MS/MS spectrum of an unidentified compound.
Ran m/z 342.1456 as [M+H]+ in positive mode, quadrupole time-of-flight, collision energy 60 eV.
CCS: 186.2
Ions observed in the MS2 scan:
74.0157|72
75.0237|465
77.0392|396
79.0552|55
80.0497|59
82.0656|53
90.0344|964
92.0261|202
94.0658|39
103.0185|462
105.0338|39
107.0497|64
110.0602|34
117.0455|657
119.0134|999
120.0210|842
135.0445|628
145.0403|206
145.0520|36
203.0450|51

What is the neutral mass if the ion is [M+H]+? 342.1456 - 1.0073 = 341.1383 Da.
Of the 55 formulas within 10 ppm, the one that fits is C18H19N3O4 (+2.2 ppm, RDBE 11).
Major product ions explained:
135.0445 C8H7O2+, loss of C10H13N3O2
119.0134 C7H3O2+, loss of C11H17N3O2
117.0455 C7H5N2+, loss of C11H15NO4
90.0344 C6H4N+, loss of C12H16N2O4
75.0237 C6H3+, loss of C12H17N3O4
Annotated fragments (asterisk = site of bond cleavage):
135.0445 *c1cccc(C(=O)OC)c1
119.0134 *OC(=O)c1cccc(*)c1
75.0237 *c1cccc(*)c1
Our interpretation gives methyl 3-{5-[(3,5-diethyl-1,2-oxazol-4-yl)methyl]-1,2,4-oxadiazol-3-yl}benzoate (C18H19N3O4): CCc1noc(CC)c1Cc1nc(-c2cccc(C(=O)OC)c2)no1
